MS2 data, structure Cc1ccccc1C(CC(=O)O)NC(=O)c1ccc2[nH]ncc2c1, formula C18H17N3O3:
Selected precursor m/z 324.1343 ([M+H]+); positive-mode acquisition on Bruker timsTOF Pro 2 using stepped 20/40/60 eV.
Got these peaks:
dominant, >30%	324.1351
intermediate, 5-30%	91.0548 93.0705 118.0527 119.0607 121.0654 145.0405 162.0674 264.1133
minor, <5%	92.0498 117.0455 146.0606
Ion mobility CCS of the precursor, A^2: 190.7
